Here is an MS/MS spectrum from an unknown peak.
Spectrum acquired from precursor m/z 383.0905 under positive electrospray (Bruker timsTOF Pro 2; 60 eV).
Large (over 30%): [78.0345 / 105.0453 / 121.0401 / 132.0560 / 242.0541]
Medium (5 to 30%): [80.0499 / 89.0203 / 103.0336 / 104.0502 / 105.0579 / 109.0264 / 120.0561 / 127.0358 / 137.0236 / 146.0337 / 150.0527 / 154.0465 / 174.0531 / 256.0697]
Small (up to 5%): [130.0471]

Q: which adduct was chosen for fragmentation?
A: [M+H]+
Q: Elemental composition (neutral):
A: C15H13F3N6OS
Q: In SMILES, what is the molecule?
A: FC(F)(F)C1(c2nc(-c3cccnc3)no2)CCN(Cc2cnns2)C1
